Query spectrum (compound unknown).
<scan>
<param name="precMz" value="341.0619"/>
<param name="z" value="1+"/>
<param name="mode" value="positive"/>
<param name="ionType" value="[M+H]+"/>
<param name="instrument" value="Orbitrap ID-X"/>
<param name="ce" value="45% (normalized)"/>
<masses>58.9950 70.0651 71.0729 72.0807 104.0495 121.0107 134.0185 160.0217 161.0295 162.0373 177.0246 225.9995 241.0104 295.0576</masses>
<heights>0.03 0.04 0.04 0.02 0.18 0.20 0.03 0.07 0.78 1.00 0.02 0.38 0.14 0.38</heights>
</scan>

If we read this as [M+H]+, the neutral should be 341.0619 - 1.0073 = 340.0546 Da.
5 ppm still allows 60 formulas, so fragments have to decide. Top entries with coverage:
C11H12ClF3N4O3 -1.1 ppm, 92%
C14H16N2O4S2 -1.5 ppm, 100%
C12H10F2N6O2S -2.3 ppm, 100%
Parsimony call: C14H16N2O4S2 (-1.5 ppm, RDBE 8) beats C12H10F2N6O2S, which covers the fragments equally but needs more heteroatom kinds.
Main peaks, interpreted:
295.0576 C13H15N2O2S2+, loss of formic acid (or H2O + CO) (CH2O2)
241.0104 C9H9N2O2S2+, loss of C5H8O2
225.9995 C9H8NO2S2+, loss of C5H9NO2
162.0373 C9H8NS+, loss of C5H9NO4S
161.0295 C9H7NS+, loss of C5H10NO4S
160.0217 C9H6NS+, loss of C5H11NO4S
71.0729 C4H9N+, loss of C10H8NO4S2
70.0651 C4H8N+, loss of C10H9NO4S2
Which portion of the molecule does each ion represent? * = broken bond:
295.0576 *C(NS(=O)(=O)c1cnc(-c2ccccc2)s1)C(C)C
241.0104 *NS(=O)(=O)c1cnc(-c2ccccc2)s1
225.9995 *S(=O)(=O)c1cnc(-c2ccccc2)s1
162.0373 *c1cnc(-c2ccccc2)s1
Identified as CC(C)C(NS(=O)(=O)c1cnc(-c2ccccc2)s1)C(=O)O (molecular formula C14H16N2O4S2).
